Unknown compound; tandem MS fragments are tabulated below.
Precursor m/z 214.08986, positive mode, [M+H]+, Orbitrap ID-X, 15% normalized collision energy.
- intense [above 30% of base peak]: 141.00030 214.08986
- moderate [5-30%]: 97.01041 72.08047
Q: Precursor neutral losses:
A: C4H11N (diethylamine) to 141.00030
Q: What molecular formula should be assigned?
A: C10H15NO2S
Q: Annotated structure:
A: CCN(CC)Cc1ccc(C(=O)O)s1
